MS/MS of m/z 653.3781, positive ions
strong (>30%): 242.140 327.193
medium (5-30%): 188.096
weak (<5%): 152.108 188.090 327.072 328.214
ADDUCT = [2M+H]+
FORMULA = C17H22N6O
SMILES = c1(-n2ccc(C)n2)ccc(N2CCCC(N3CCCC3=O)C2)nn1
INSTRUMENT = Bruker timsTOF Pro 2
COLLISION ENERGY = 60 eV
CCS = 242.2
